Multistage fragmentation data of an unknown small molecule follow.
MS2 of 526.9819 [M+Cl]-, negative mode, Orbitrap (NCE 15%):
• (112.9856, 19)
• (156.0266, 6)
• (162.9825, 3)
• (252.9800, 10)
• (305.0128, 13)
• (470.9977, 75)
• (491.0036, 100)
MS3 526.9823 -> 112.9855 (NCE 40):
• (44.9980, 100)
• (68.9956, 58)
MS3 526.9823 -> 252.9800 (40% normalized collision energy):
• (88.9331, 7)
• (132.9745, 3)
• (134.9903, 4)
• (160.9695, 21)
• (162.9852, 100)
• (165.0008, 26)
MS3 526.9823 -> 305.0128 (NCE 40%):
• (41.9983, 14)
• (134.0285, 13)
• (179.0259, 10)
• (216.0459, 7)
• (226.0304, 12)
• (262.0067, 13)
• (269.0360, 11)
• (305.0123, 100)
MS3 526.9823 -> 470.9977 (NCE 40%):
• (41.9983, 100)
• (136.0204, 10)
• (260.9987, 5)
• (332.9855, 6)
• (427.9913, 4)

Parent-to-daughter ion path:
C17H9Cl2F8N2O4- -(C15H9Cl2F5N2O2)-> C2F3O2-
C17H9Cl2F8N2O4- -(ClFH2)-> C17H7ClF7N2O4-
Which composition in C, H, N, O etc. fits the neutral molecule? C17H9ClF8N2O4
Which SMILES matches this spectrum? O=C(NC(=O)c1c(F)cccc1F)Nc1ccc(OC(F)(F)C(F)OC(F)(F)F)c(Cl)c1
What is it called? Novaluron
